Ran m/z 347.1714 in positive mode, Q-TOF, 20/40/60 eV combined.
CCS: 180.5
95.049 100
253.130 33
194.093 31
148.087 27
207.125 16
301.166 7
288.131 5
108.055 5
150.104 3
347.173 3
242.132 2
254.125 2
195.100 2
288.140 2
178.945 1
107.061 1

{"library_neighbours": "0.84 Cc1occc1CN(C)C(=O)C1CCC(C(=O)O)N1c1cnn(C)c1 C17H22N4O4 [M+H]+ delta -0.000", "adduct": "[M+NH4]+", "formula": "C17H19N3O4", "fragments": "194.093 C9H12N3O2+; 148.087 C8H10N3+; 95.049 C6H7O+", "groups": "amide, benzene ring, imidazole", "smiles": "Cn1ccnc1C1OCCC1CNC(=O)c1ccc2c(c1)OCO2"}
